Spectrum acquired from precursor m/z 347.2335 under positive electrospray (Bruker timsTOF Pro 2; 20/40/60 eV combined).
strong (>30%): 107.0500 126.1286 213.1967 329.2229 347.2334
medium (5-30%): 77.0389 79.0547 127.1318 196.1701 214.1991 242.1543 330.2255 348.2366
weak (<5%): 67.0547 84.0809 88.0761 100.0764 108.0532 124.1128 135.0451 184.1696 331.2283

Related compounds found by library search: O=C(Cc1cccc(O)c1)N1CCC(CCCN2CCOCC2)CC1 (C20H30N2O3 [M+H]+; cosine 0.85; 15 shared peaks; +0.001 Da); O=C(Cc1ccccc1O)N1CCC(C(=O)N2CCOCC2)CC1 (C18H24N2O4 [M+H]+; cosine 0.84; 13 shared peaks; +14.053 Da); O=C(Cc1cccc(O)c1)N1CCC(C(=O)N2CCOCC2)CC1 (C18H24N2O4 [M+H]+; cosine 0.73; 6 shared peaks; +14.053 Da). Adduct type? [M+H]+. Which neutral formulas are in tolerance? C20H30N2O3 (+1.7 ppm), C18H35O4P (-3.1 ppm), C18H27FN6 (-5.5 ppm), C15H28F2N6O (-8.8 ppm); 20 CHNOPSFCl formulas within 10 ppm. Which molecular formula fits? C20H30N2O3. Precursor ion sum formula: C20H31N2O3+. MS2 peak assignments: 329.2229 C20H29N2O2+, 126.1286 C8H16N+, 107.0500 C7H7O+. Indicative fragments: 100.0764 = methylene-morpholinium, 84.0809 = tetrahydropyridinium (piperidine type), 77.0389 = phenyl. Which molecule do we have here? 2-(2-hydroxyphenyl)-1-{4-[3-(morpholin-4-yl)propyl]piperidin-1-yl}ethan-1-one. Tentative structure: c1cccc(CC(=O)N2CCC(CCCN3CCOCC3)CC2)c1O.
